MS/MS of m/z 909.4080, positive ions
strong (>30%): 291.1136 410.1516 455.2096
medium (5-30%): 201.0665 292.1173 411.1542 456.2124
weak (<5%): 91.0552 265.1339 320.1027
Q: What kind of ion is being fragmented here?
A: [2M+H]+
Q: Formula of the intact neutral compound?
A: C27H26N4O3
Q: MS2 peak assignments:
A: 455.2096 C27H27N4O3+, 410.1516 C25H20N3O3+, 291.1136 C18H15N2O2+, 265.1339 C17H17N2O+, 201.0665 C11H9N2O2+, 91.0552 C7H7+
Q: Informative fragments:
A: 91.0552 = benzyl/tropylium
Q: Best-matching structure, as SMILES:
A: CCNC(=O)c1cccc(NC(=O)c2cn(Cc3ccccc3)nc2-c2cccc(OC)c2)c1
Q: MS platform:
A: Bruker timsTOF Pro 2
Q: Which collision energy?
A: 20/40/60 eV combined
Q: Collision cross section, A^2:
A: 290.2
